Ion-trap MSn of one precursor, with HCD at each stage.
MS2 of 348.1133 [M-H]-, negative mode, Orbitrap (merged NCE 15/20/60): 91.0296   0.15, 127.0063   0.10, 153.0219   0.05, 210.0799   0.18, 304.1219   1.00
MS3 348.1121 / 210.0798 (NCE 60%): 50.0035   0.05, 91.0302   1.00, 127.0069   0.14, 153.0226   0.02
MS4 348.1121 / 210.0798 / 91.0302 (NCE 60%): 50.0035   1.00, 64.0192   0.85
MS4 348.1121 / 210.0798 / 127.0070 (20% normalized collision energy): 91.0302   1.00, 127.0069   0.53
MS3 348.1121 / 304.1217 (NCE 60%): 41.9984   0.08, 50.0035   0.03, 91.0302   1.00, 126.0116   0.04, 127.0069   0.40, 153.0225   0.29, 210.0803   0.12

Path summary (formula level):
C17H19ClN3O3-, minus C7H6O3 gives C10H13ClN3-, minus C5H10ClN gives C5H3N2-
C17H19ClN3O3-, minus C7H6O3 gives C10H13ClN3-, minus C5H9N gives C5H4ClN2-
C17H19ClN3O3-, minus CO2 gives C16H19ClN3O-
Q: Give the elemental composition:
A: C17H20ClN3O3
Q: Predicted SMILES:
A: O=C(O)C1(C(=O)N2CCC(Nc3ncccc3Cl)CC2)CC=CC1
